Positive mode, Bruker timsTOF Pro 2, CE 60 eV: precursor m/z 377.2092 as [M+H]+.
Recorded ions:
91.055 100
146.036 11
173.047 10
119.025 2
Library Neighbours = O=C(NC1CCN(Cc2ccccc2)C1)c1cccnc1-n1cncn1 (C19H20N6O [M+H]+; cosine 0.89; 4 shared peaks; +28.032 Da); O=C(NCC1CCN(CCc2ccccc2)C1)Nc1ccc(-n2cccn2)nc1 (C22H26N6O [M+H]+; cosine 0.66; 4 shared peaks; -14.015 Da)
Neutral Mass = 376.2012
Formula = C21H24N6O
Fragments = 173.047 C8H5N4O+; 91.055 C7H7+
Diagnostic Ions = 91.055 = benzyl/tropylium
Smiles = c1cc(C(=O)N2CCC(C)N(Cc3ccccc3)CC2)cnc1-n1cncn1
